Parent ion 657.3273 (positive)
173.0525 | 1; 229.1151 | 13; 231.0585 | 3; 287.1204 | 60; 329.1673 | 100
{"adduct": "[2M+H]+", "formula": "C16H22F2N2O3", "smiles": "CC(C)CNC(=O)c1cc(F)c(NC(=O)COC(C)C)c(F)c1", "instrument": "Bruker timsTOF Pro 2", "collision_energy": "40 eV", "ccs": "253.2"}
